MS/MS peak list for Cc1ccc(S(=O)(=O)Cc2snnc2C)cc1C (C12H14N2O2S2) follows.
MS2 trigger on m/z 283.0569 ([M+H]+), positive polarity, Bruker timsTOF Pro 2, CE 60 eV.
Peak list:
<MZ>70.9959 72.9988 85.0114 114.0252</MZ>
<rel>38 5 42 100</rel>
<assignment>"" "" "" "C4H6N2S+"</assignment>
